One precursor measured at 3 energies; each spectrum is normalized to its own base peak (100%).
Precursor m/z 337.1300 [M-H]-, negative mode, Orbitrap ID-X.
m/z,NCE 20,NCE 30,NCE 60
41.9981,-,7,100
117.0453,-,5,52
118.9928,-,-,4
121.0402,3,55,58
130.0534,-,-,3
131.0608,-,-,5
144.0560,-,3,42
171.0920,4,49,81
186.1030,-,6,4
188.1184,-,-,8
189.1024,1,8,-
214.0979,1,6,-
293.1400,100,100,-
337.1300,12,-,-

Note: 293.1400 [C17H17N4O-] is the top peak at low CE, replaced by 41.9981 [CNO-] once the energy is high.
Q: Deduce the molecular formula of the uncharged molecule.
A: C18H18N4O3
Q: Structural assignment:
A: C(=O)(O)c1ccc(C(=O)NC(c2nc3ccccc3[nH]2)C(C)C)nc1
